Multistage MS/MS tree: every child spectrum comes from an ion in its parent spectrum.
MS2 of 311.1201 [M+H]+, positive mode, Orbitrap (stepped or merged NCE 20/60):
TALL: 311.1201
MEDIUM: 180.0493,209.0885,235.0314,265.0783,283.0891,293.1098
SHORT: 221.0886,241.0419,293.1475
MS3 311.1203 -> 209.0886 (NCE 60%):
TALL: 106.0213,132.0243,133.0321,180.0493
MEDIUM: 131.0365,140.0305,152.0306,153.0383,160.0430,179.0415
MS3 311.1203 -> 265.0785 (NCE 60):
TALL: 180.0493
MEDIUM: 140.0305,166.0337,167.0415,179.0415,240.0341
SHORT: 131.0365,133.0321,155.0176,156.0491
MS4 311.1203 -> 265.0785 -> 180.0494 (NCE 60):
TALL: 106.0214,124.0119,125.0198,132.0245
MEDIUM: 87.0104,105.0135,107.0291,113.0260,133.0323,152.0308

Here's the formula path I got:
C15H17F2N2O3+ -(C4H6O3)-> C11H11F2N2+
C15H17F2N2O3+ -(C2H6O)-> C13H11F2N2O2+
Anyone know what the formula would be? C15H16F2N2O3. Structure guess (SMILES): CCCNc1c(F)cc2c(=O)c(C(=O)O)cn(CC)c2c1F.
